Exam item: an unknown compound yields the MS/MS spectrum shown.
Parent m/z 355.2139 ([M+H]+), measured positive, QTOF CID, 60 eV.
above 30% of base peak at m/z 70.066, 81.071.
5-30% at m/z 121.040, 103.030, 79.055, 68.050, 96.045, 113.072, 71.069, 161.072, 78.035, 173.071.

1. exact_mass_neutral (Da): 354.2056
2. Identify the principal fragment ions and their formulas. 121.040 C6H5N2O+; 81.071 C6H9+; 70.066 C4H8N+
3. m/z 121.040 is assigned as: C6H5N2O+
4. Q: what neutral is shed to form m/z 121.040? C14H22N2O
5. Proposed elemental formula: C20H26N4O2
6. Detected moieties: nitrile, urea, pyridine, pyrrolidine
7. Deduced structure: N#Cc1ccc(OC2CCN(C(=O)NC3CCC4CCCC4C3)C2)nc1
